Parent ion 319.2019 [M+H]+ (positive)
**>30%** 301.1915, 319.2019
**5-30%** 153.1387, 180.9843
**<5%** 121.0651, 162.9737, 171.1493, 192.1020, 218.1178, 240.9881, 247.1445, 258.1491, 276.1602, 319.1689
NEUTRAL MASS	318.1943
FORMULA	C18H26N2O3
PRECURSOR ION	C18H27N2O3+
FRAGMENTS	301.1915 C18H25N2O2+, 171.1493 C9H19N2O+, 153.1387 C9H17N2+
NEUTRAL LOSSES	H2O (water) to 301.1915
SMILES	COc1ccc(CC(=O)N2CCN(CC(O)C3CC3)CC2)cc1
INSTRUMENT	Orbitrap ID-X
COLLISION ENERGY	NCE 20%
